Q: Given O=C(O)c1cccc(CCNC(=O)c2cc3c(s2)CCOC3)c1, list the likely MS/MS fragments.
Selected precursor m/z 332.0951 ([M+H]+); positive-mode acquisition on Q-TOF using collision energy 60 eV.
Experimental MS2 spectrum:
77.039:56 79.055:17 103.055:100 105.071:26 109.011:51 121.011:10 131.050:24 137.006:81 165.001:9 165.070:10 167.017:34 184.035:13
